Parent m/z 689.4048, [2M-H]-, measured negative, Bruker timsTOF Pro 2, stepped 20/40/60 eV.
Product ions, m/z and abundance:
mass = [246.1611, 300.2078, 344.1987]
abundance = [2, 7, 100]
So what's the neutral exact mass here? 345.2052
Proposed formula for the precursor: C38H53N6O6-
Assign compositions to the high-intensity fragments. 344.1987 C19H26N3O3-, 300.2078 C18H26N3O-
Any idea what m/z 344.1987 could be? C19H26N3O3-
Elemental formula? C19H27N3O3
Total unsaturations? 8
Which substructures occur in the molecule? carboxylic acid, amide, tertiary amine, benzene ring, piperazine
Q: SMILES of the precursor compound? Cc1cccc(NC(=O)CN2CCN(C(C(=O)O)C3CC3)CC2)c1C
